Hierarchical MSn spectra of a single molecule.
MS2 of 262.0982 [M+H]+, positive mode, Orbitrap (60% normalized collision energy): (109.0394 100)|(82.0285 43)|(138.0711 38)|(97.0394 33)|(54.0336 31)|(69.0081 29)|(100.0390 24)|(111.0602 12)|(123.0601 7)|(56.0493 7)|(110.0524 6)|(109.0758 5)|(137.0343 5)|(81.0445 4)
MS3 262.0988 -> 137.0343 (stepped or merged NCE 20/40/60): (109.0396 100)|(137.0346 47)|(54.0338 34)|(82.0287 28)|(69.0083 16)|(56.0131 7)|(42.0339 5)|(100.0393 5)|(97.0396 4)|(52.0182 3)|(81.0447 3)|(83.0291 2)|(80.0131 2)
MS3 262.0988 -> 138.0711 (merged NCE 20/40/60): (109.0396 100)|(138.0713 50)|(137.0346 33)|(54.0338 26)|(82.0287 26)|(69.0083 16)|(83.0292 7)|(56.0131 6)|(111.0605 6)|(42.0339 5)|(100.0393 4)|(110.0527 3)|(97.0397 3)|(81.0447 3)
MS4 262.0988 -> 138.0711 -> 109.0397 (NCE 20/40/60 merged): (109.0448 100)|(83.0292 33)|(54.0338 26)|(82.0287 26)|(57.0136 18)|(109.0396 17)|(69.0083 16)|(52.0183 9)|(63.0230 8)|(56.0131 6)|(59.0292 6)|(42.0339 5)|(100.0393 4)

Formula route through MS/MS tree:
C13H13FN3O2+ -(C7H8FN)-> C6H5N2O2+
C13H13FN3O2+ -(C5H4N2O2)-> C8H9FN+
{"formula": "C13H12FN3O2", "smiles": "Cc1cc(NC(=O)Cn2cccnc2=O)ccc1F"}
